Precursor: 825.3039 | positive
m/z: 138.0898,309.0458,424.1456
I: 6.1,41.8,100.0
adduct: [2M+Na]+
formula: C18H22F3N3O4
precursor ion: C36H44F6N6NaO8+
smiles: CN(C(=O)NC1CCN(c2cccc(OC(F)(F)F)c2)C1=O)C1CCCOC1
name: 1-methyl-1-(oxan-3-yl)-3-{2-oxo-1-[3-(trifluoromethoxy)phenyl]pyrrolidin-3-yl}urea
instrument: Bruker timsTOF Pro 2
collision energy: 60 eV
ccs: 266.3
